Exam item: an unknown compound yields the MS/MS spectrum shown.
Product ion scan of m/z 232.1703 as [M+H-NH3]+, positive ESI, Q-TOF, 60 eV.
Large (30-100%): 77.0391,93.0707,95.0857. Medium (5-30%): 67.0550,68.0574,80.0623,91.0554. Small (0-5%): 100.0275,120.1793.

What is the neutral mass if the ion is [M+H-NH3]+? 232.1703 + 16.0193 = 248.1896 Da.
10 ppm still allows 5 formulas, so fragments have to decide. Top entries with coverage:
C12H25FN2O2 -1.7 ppm, 60%
C15H24N2O +2.9 ppm, 95%
C8H21FN8 +9.1 ppm, 53%
Formula C15H24N2O matches the most product ion signal (+2.9 ppm, 5 rings plus double bonds).
The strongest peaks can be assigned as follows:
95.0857 C7H11+, loss of C8H11NO
93.0707 C7H9+, loss of C8H13NO
91.0554 C7H7+, loss of C8H15NO
80.0623 C6H8+, loss of C9H14NO
77.0391 C6H5+, loss of C9H17NO
67.0550 C5H7+, loss of C10H15NO
The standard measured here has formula C15H24N2O and structure C1CC=CCCC1NC(=O)C1CC2CC(N)C2C1.
